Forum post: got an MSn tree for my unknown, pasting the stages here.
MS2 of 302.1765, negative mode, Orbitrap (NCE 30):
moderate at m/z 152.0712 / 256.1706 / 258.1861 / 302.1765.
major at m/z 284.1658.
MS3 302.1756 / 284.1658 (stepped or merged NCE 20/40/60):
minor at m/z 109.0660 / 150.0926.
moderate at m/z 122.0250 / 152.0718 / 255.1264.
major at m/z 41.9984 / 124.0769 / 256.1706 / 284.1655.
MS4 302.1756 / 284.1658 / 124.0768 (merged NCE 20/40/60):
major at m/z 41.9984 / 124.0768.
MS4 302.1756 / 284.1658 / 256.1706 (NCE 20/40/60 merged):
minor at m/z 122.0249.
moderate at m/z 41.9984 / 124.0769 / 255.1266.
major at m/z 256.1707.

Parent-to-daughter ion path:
C18H24NO3-, minus H2O gives C18H22NO2-, minus C11H12O gives C7H10NO-
C18H24NO3-, minus H2O gives C18H22NO2-, minus CO gives C17H22NO-
Ionized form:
[M-H]-
Molecular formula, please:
C18H25NO3
Output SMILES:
C(=O)(NC(C)CCc1ccccc1)C1CCCCC1C(=O)O
